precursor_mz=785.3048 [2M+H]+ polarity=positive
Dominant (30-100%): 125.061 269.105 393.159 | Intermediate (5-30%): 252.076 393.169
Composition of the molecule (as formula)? C21H20N4O4. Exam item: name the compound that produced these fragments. N-[1-(furan-2-yl)-2-methoxyethyl]-3-{1-methyl-2-oxo-1H,2H,4H-imidazo[4,5-b]pyridin-6-yl}benzamide. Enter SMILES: c12nc(=O)n(C)c-1cc(-c1cccc(C(=O)NC(COC)c3ccco3)c1)c[nH]2. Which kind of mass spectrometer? Bruker timsTOF Pro 2. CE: 40 eV. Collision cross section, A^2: 285.8.
